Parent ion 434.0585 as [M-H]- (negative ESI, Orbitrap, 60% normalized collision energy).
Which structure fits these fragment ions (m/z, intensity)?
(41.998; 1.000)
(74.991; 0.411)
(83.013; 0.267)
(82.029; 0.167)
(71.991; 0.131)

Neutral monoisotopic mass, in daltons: 435.0656. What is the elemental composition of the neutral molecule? C19H18ClN3O5S. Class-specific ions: 41.998 = cyanate. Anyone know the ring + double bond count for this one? 12. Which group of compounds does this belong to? Amino acids, peptides, and analogues. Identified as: cloxacillin. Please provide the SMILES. Cc1onc(-c2ccccc2Cl)c1C(=O)NC1C(=O)N2C1SC(C)(C)C2C(=O)O.
